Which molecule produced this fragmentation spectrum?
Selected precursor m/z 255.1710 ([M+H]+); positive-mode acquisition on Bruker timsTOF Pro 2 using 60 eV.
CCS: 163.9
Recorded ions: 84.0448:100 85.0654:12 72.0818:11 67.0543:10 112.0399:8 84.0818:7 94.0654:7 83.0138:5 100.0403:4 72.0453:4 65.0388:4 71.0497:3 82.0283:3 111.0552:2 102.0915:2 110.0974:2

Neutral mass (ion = [M+H]+): 255.1710 - 1.0073 = 254.1637 Da.
8 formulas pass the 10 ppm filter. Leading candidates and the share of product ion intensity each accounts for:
C10H23FN2O4 -1.8 ppm, 10%
C13H22N2O3 +2.7 ppm, 100%
C8H23ClN6O +6.0 ppm, 11%
C7H23N6O2P +6.7 ppm, 22%
C11H19FN6 -7.1 ppm, 80%
Alternative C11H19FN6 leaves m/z 112.0399 unexplained; C13H22N2O3 annotates it as C5H6NO2+.
Taking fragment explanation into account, C13H22N2O3 ranks highest (+2.7 ppm; RDBE 4).
Sub-formulas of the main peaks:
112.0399 C5H6NO2+, loss of C8H17NO
100.0403 C4H6NO2+, loss of C9H17NO
94.0654 C6H8N+, loss of C7H15NO3
85.0654 C5H9O+, loss of C8H14N2O2
84.0818 C5H10N+, loss of C8H13NO3
84.0448 C4H6NO+, loss of C9H17NO2
83.0138 C4H3O2+, loss of C9H20N2O
72.0818 C4H10N+, loss of C9H13NO3
67.0543 C5H7+, loss of C8H16N2O3
Candidate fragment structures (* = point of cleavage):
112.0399 *C(=O)C1CC(=O)N(*)C1
85.0654 *CC1CCCO1
72.0818 *CN(*)C(C)C
Name: 5-oxo-N-[(oxolan-2-yl)methyl]-1-(propan-2-yl)pyrrolidine-3-carboxamide; Formula: C13H22N2O3; SMILES: CC(C)N1CC(C(=O)NCC2CCCO2)CC1=O
